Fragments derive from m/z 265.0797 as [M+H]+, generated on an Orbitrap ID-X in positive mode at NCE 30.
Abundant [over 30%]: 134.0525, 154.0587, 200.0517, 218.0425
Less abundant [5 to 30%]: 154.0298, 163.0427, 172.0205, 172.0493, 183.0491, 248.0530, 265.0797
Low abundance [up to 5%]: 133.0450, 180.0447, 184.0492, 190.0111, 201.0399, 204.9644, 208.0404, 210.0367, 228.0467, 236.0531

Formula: C10H11F3N2O3
Precursor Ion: C10H12F3N2O3+
Neutral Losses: H3N (ammonia) to 248.0530
Smiles: FC(F)(CO)C(C)(N)c1cc([N+](=O)[O-])ccc1F
